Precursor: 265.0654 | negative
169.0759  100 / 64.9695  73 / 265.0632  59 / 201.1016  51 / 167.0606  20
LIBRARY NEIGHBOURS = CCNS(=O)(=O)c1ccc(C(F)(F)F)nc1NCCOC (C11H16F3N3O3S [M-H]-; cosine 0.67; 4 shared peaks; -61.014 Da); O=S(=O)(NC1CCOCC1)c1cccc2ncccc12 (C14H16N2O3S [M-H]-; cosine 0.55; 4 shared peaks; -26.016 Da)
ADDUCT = [M-H]-
FORMULA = C12H14N2O3S
GROUPS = methoxy, sulfonamide, benzene ring, pyridine
SMILES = COCCNS(=O)(=O)c1cccc2cnccc12
NAME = N-(2-methoxyethyl)isoquinoline-5-sulfonamide
INSTRUMENT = Orbitrap ID-X
COLLISION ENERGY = 30% (normalized)
